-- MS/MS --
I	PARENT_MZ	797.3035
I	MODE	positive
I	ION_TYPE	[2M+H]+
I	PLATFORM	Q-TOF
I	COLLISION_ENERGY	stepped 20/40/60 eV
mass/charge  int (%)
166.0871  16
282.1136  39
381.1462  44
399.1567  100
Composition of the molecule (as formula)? C21H22N2O6. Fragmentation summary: 399.1567 C21H23N2O6+; 166.0871 C9H12NO2+. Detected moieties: carboxylic acid, amide, lactam, methoxy, benzene ring. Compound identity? 3-({[1-(3,4-dimethoxyphenyl)-5-oxopyrrolidin-3-yl]formamido}methyl)benzoic acid. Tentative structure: COc1ccc(N2CC(C(=O)NCc3cccc(C(=O)O)c3)CC2=O)cc1OC.
